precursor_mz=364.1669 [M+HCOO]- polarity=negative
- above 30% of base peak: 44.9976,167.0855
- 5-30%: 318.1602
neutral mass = 319.1685
formula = C20H21N3O
neutral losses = CH2O2 (formic acid from the adduct) to 318.1602
smiles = O=C(NCCCn1ccnc1)C(c1ccccc1)c1ccccc1
instrument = Orbitrap ID-X
collision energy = 20% (normalized)
